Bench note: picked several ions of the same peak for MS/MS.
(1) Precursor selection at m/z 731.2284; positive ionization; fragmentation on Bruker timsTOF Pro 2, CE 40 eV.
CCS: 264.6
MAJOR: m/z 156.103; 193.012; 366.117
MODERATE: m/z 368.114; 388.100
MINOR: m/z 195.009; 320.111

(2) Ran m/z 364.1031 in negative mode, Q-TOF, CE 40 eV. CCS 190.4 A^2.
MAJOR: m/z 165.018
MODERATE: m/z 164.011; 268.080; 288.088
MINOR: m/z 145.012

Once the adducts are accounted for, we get 365.1106 from 731.2284 as [2M+H]+; 365.1104 from 364.1031 as [M-H]-.
Question: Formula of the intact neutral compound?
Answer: C18H20FNO4S
Question: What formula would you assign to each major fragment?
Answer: from the [M-H]- precursor, 288.088 C16H15FNOS-; 268.080 C16H14NOS-; 165.018 C9H6FS-; 164.011 C9H5FS-; 145.012 C9H5S-
Question: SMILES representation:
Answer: COCC1(C(=O)O)CCN(C(=O)c2sc3cc(F)ccc3c2C)CC1
